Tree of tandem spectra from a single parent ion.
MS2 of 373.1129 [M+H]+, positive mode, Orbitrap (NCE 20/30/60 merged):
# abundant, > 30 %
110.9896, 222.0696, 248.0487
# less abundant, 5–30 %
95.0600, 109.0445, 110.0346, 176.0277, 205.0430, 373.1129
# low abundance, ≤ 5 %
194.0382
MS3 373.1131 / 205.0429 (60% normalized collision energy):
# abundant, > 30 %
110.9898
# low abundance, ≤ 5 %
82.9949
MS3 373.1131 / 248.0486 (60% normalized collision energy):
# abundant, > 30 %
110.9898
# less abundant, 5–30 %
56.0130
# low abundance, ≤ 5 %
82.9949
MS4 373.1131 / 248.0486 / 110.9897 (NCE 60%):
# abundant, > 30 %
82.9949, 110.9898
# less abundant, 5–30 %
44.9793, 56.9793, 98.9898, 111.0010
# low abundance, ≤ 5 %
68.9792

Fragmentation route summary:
C18H18FN4O2S+, minus C8H9FN2O gives C10H9N2OS+
C18H18FN4O2S+, minus C7H8FN gives C11H10N3O2S+
Q: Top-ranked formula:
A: C18H17FN4O2S
Q: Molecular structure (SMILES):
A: O=C(NCc1cccc(F)c1)N1CCC(c2noc(-c3cccs3)n2)C1
